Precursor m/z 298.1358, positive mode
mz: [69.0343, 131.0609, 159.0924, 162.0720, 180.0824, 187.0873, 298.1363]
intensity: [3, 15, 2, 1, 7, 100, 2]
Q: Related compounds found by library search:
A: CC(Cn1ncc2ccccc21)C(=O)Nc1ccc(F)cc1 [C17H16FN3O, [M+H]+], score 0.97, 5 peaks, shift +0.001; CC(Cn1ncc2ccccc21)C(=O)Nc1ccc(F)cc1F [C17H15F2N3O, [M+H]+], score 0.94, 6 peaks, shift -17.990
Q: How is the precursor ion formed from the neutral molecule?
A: [M+H]+
Q: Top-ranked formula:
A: C17H16FN3O
Q: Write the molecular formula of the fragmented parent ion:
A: C17H17FN3O+
Q: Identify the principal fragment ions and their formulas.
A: 187.0873 C11H11N2O+; 180.0824 C10H11FNO+; 131.0609 C8H7N2+; 69.0343 C4H5O+
Q: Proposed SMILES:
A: CC(Cn1ncc2ccccc21)C(=O)Nc1ccccc1F
Q: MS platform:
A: Bruker timsTOF Pro 2
Q: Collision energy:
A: 20 eV
Q: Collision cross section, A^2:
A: 169.9
